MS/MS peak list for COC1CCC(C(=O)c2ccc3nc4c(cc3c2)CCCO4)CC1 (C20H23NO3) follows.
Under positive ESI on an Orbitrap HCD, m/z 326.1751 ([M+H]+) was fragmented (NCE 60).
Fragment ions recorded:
strong (>30%): 81.070 157.052 185.048 186.055
medium (5-30%): 71.049 79.054 130.065 158.060 166.065 167.073 168.081 184.076 185.084 194.060 212.071 266.118 298.144 326.176
weak (<5%): 222.092 240.102
